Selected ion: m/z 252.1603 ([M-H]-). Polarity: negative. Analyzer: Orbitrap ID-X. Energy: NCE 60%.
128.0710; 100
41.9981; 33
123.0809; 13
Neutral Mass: 253.1678
Formula: C14H23NO3
Precursor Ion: C14H22NO3-
Fragments: 128.0710 C6H10NO2-, 123.0809 C8H11O-, 41.9981 CNO-
Smiles: CC1(C)C(C(=O)N2CCC(C(=O)O)CC2)C1(C)C
